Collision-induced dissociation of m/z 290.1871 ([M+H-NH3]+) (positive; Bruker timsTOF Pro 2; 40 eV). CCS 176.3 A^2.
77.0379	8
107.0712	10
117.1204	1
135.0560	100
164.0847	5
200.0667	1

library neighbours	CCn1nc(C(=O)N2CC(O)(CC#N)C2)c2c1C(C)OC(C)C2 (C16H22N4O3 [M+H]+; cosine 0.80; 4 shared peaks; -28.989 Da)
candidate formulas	C16H26N4O2 (+2.6 ppm), C16H34OS2 (+4.1 ppm), C9H23FN10O (+7.6 ppm); 11 CHNOPSFCl formulas within 10 ppm
formula	C16H26N4O2
groups	amide, pyrazole
smiles	CC(C)(C)n1nc(C(=O)N(CC(N)=O)C(C)C)cc1C1CC1
